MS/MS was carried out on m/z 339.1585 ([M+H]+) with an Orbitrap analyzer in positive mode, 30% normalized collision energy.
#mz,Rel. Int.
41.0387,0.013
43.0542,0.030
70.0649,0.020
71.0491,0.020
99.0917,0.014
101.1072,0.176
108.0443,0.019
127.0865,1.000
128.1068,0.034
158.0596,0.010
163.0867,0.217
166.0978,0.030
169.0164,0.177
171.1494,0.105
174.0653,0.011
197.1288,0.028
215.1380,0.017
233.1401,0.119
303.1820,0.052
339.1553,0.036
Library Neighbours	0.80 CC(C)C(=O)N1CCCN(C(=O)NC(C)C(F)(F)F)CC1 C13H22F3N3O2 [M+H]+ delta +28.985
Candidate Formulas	C16H23ClN4O2 (+0.8 ppm), C16H31ClOS2 (+2.2 ppm), C14H24F6S (+2.8 ppm), C12H21F3N6S (+3.5 ppm), C14H28ClN2O3P (-4.1 ppm); 28 CHNOPSFCl formulas within 5 ppm
Formula	C16H23ClN4O2
Smiles	Cc1c(Cl)cncc1NC(=O)N1CCCN(C(=O)C(C)C)CC1
